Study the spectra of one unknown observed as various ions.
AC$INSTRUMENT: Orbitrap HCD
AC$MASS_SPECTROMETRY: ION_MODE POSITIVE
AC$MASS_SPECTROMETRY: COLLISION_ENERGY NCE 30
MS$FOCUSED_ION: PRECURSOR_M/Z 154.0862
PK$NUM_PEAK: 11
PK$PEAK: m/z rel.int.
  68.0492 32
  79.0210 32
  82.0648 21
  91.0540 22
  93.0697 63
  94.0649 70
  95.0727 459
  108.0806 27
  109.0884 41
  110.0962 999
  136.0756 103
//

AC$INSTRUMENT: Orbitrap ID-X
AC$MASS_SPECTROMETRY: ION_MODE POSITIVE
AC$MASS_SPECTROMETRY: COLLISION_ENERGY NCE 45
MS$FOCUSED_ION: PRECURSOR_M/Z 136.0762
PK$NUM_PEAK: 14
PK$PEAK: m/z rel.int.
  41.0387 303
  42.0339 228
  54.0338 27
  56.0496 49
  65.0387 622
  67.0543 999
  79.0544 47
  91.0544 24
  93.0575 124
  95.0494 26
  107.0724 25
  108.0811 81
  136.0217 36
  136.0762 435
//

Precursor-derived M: 153.0789 from 154.0862 as [M+H]+, 153.0795 from 136.0762 as [M+H-H2O]+.
formula: C8H11NO2
fragments: from the [M+H]+ precursor, 136.0756 C8H10NO+, 110.0962 C7H12N+, 95.0727 C6H9N+, 94.0649 C6H8N+, 93.0697 C7H9+
smiles: Cc1cc(C(=O)O)c(C)n1C
name: 1,2,5-trimethyl-1H-pyrrole-3-carboxylic acid
